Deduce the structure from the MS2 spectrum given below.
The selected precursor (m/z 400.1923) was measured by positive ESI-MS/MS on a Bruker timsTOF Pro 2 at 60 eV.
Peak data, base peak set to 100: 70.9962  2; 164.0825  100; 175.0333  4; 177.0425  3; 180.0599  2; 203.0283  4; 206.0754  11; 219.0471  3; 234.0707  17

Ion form [M+H]+; neutral M computed as 400.1923 - 1.0073 = 399.1850.
formula_candidates=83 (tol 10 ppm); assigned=C19H25N7OS; error=+2.2 ppm; rdbe=11
My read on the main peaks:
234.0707 C11H12N3OS+, loss of C8H14N4
206.0754 C10H12N3S+, loss of C9H14N4O
203.0283 C10H7N2OS+, loss of C9H19N5
Confirmed: Cc1nc(C2CCCN(Cc3csc(-c4c(C)c(C)nn(C)c4=O)n3)C2)n[nH]1 (C19H25N7OS).
